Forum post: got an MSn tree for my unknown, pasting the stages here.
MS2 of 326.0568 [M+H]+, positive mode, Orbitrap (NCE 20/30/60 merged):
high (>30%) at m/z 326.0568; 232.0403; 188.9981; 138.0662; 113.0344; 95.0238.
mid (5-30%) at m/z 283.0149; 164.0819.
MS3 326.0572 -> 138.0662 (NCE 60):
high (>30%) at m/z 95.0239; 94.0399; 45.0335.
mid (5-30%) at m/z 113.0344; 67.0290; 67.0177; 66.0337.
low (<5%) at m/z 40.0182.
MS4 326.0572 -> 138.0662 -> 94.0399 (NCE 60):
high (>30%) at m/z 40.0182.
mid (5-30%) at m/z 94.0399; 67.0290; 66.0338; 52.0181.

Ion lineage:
C13H14Cl2N5O+ -(C7H6Cl2N2)-> C6H8N3O+ -(C2H4O)-> C4H4N3+
Formula: C13H13Cl2N5O
Smiles: O=C(c1ccn[nH]1)N1CCN(c2ncc(Cl)cc2Cl)CC1
